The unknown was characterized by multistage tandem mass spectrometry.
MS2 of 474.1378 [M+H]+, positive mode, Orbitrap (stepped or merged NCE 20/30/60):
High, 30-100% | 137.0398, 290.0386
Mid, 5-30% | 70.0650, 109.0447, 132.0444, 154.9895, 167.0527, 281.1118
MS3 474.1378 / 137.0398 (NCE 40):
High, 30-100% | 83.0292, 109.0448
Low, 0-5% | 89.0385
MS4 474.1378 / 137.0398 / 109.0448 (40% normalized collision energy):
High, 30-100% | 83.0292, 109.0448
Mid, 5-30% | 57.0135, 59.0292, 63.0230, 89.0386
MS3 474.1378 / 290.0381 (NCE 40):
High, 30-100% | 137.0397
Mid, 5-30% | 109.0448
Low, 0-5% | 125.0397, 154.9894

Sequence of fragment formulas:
C27H22ClFN3O2+, minus C19H16ClN3O gives C8H6FO+, minus CO gives C7H6F+
C27H22ClFN3O2+, minus C12H12N2 gives C15H10ClFNO2+
FORMULA	C27H21ClFN3O2
CLASS	Benzenoids > Benzene and substituted derivatives > Anilides
SMILES	Cc1ccc(F)cc1C(=O)Nc1ccc(C(=O)N2Cc3cccn3Cc3ccccc32)c(Cl)c1
NAME	Lixivaptan
